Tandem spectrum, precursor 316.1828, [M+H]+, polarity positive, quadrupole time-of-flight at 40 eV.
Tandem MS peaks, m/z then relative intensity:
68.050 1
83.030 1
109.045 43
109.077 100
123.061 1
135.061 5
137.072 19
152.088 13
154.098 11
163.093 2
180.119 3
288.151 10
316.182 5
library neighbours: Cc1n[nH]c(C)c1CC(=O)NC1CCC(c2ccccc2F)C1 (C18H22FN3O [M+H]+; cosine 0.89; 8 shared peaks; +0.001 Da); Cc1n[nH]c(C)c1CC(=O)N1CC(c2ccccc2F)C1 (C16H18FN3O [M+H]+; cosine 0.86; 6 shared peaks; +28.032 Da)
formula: C18H22FN3O
smiles: Cc1n[nH]c(C)c1CC(=O)NC1(Cc2cccc(F)c2)CCC1
